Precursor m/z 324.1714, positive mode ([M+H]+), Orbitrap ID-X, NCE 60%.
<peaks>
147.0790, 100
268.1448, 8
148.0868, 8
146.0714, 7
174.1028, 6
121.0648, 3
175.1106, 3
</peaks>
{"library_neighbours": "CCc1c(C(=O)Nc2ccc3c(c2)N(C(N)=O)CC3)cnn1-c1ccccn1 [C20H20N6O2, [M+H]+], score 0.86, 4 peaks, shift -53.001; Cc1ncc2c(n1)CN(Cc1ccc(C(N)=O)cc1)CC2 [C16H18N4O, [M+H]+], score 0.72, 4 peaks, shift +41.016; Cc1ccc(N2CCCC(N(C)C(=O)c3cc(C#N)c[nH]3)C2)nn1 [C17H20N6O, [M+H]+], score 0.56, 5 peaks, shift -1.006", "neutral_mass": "323.1634", "candidate_formulas": "C11H23ClFN7O (+1.4 ppm), C19H21N3O2 (+2.3 ppm), C11H22F5N3O2 (+2.8 ppm); 16 CHNOPSFCl formulas within 5 ppm", "formula": "C19H21N3O2", "fragments": "268.1448 C16H18N3O+, 174.1028 C10H12N3+, 148.0868 C8H10N3+, 147.0790 C8H9N3+, 146.0714 C8H8N3+", "groups": "benzene ring, imidazole", "smiles": "CCC(=O)N=c1n(C)c2ccccc2n1CCOc1ccccc1", "name": "N-[1-methyl-3-(2-phenoxyethyl)-1,3-dihydro-2H-benzimidazol-2-ylidene]propanamide"}
